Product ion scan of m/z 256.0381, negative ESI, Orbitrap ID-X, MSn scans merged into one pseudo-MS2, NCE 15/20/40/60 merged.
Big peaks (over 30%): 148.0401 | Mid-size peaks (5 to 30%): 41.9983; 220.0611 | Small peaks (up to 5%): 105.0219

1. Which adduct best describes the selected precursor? [M+Cl]-
2. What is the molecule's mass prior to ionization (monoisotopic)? 221.0688
3. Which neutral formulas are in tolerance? C9H13F2NOS (+0.5 ppm), C11H11NO4 (-0.5 ppm), C6H12ClN5O2 (+3.4 ppm)
4. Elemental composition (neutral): C11H11NO4
5. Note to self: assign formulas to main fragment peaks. 220.0611 C11H10NO4-; 148.0401 C8H6NO2-; 41.9983 CNO-
6. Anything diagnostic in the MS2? 41.9983 = cyanate
7. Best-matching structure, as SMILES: Cc1ccc2oc(=O)n(CCC(=O)O)c2c1
